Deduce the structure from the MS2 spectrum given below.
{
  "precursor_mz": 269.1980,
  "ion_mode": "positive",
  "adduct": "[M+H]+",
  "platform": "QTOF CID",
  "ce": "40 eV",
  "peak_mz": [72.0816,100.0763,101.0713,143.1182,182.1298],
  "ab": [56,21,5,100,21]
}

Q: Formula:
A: C13H24N4O2
Q: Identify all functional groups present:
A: amide, tertiary amine
Q: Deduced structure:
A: CC(C)NC(=O)CN(C)Cc1nnc(C(C)(C)C)o1
